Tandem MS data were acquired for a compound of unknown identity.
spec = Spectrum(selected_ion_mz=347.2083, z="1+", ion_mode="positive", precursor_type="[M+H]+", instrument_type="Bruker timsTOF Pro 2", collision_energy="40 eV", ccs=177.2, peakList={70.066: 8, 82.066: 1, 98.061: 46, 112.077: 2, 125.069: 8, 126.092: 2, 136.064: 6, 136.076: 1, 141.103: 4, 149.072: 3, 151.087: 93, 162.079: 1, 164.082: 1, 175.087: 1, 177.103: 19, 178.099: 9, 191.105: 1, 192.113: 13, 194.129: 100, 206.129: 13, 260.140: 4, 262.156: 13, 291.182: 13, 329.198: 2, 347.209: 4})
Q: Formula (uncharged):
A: C18H26N4O3
Q: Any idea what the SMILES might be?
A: CCC(=O)N1CCC(C(=O)N2CCN(c3ccc(OC)cn3)CC2)C1
